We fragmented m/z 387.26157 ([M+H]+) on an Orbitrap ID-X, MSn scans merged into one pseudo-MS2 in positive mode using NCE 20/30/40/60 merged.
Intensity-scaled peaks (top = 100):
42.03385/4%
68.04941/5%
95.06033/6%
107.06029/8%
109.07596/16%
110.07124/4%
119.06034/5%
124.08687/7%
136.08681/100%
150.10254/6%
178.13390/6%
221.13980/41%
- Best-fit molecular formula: C19H30N8O
- Please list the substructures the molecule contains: urea; piperidine; pyrazole; pyrimidine
- Identify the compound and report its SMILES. Cc1cc(N2CCCC(NC(=O)N(C)Cc3cnc(N(C)C)nc3)C2)n(C)n1
